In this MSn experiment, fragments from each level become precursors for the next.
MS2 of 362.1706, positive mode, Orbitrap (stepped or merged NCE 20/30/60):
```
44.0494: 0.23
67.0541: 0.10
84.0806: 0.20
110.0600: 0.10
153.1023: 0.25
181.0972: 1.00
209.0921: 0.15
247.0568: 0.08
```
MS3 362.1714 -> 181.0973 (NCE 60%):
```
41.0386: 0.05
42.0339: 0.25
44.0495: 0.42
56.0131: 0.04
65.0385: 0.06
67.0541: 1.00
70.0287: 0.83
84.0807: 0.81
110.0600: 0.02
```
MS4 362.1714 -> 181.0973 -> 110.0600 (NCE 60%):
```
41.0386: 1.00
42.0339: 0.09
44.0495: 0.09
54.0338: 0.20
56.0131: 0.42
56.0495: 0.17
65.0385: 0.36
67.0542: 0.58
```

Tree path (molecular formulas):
C18H24N3O5+ -(C9H11NO3)-> C9H13N2O2+ -(C3H5NO)-> C6H8NO+
Q: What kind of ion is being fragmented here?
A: [M+H]+
Q: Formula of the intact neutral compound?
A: C18H23N3O5
Q: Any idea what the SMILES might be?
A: C(=O)(Nc1ccc(OC)c(OC)c1)C(C)N1C(=O)NC2(CCCC2)C1=O
